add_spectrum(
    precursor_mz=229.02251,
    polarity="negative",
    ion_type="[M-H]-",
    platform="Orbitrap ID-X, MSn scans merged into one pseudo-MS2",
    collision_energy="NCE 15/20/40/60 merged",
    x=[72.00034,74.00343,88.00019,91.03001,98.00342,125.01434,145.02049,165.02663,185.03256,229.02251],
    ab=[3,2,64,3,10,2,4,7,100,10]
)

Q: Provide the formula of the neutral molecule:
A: C9H5F3N2O2
Q: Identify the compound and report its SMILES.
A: O=C(O)c1ccc2nc(C(F)(F)F)cn2c1
Q: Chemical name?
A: 2-(trifluoromethyl)imidazo[1,2-a]pyridine-6-carboxylic acid
